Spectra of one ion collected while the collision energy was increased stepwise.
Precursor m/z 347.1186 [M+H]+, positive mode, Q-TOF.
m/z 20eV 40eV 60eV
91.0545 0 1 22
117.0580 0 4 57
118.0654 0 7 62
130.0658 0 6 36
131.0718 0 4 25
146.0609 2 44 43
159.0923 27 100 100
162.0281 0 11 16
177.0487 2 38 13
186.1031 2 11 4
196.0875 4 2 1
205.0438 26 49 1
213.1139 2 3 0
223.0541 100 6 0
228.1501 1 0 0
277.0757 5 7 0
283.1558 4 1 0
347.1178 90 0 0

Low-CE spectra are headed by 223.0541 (C10H11N2O2S+); high-CE spectra are headed by 159.0923 (C10H11N2+).
FORMULA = C16H18N4O3S
SMILES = Cc1cccc(-n2ccnc2S(=O)(=O)Cc2noc(C(C)C)n2)c1
NAME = 3-({[1-(3-methylphenyl)-1H-imidazol-2-yl]sulfonyl}methyl)-5-(propan-2-yl)-1,2,4-oxadiazole
